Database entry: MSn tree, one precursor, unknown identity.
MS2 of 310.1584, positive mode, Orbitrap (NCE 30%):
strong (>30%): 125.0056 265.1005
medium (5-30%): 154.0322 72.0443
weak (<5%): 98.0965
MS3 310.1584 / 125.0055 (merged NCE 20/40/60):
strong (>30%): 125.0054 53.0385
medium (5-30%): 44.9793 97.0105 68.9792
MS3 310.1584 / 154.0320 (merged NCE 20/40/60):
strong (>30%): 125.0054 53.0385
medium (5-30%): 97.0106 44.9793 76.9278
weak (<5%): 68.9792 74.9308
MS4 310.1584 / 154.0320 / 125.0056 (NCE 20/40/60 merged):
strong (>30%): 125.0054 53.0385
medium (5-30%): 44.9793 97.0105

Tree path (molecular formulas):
C15H24N3O2S+, minus C9H19N3O gives C6H5OS+
C15H24N3O2S+, minus C8H16N2O gives C7H8NOS+, minus CH3N gives C6H5OS+
{"adduct": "[M+H]+", "formula": "C15H23N3O2S", "smiles": "Cc1csc(C(=O)NCC2CCN(C(=O)N(C)C)CC2)c1"}
